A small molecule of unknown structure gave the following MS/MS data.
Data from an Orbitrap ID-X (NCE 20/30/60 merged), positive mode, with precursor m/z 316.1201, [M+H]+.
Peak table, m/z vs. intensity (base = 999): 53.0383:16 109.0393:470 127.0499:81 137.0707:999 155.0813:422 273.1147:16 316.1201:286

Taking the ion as [M+H]+, the neutral mass is 316.1201 - 1.0073 = 315.1128 Da.
Got 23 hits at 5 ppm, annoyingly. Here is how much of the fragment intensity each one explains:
C15H14FN5O2 -1.0 ppm, 100%
C16H18N3O2P -2.7 ppm, 100%
C12H15F2N5O3 -4.7 ppm, 100%
C15H14FN5O2 and C16H18N3O2P explain the fragments about equally well. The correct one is C15H14FN5O2 (-1.0 ppm, RDBE 11).
My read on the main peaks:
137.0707 C7H9N2O+, loss of C8H6FN3O
109.0393 C5H5N2O+, loss of C10H10FN3O
Final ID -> CCn1nc(C(=O)Nc2nnc(-c3ccc(F)cc3)o2)cc1C | C15H14FN5O2
Isomeric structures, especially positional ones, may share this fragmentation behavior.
